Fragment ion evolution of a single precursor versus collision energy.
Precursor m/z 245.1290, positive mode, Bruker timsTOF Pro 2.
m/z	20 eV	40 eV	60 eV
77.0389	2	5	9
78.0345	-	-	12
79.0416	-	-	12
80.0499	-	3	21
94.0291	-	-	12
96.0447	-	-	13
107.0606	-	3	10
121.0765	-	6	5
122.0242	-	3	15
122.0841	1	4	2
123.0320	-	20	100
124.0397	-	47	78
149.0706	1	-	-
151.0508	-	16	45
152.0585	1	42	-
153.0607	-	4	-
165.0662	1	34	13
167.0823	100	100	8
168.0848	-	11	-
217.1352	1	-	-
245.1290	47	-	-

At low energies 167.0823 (C8H11N2O2+) dominates the spectrum; 123.0320 (C6H5NO2+) does so at high energies.
ADDUCT	[M+H]+
FRAGMENTS	167.0823 C8H11N2O2+; 165.0662 C8H9N2O2+; 152.0585 C7H8N2O2+; 151.0508 C7H7N2O2+; 124.0397 C6H6NO2+; 123.0320 C6H5NO2+; 122.0242 C6H4NO2+; 96.0447 C5H6NO+
FORMULA	C14H16N2O2
SMILES	C#CC(OC(=O)c1ccnc(N(C)C)c1)C1CC1
